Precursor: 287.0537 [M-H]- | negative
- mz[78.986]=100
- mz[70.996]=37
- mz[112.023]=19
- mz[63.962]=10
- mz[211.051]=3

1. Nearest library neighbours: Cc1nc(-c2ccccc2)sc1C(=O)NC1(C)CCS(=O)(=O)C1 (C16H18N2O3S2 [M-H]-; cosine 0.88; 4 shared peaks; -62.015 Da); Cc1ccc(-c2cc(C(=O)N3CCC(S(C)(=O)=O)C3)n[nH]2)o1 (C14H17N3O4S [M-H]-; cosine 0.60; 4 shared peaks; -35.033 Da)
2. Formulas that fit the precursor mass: C11H13F5OS (+0.9 ppm), C9H16ClF2N2O2P (+1.3 ppm), C11H16N2O3S2 (+2.6 ppm); 52 CHNOPSFCl formulas within 10 ppm
3. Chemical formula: C11H16N2O3S2
4. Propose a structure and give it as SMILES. Cc1nc(C)c(C(=O)NC2(C)CCS(=O)(=O)C2)s1
5. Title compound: 2,4-dimethyl-N-(3-methyl-1,1-dioxo-1lambda6-thiolan-3-yl)-1,3-thiazole-5-carboxamide
6. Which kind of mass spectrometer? Bruker timsTOF Pro 2
7. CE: 40 eV
8. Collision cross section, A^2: 174.6
